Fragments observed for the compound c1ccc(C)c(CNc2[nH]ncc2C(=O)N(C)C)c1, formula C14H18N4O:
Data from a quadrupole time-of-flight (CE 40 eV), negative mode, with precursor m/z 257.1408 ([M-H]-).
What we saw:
ABUNDANT [>30%]	109.028
LESS ABUNDANT [5-30%]	108.021 136.051 137.045 152.071 153.078
LOW ABUNDANCE [<5%]	151.063 212.080
